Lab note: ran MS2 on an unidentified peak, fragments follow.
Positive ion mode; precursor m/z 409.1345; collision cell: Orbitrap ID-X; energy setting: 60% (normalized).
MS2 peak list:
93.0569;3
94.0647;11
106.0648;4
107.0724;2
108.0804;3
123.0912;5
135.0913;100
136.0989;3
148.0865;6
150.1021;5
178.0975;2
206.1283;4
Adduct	[M+H]+
Formula	C18H24N4O3S2
Groups	amide; sulfonamide; pyridine; piperidine; thiophene
Smiles	N(C)(C)c1ccc(CNC(=O)C2CCN(S(=O)(=O)c3cccs3)CC2)cn1
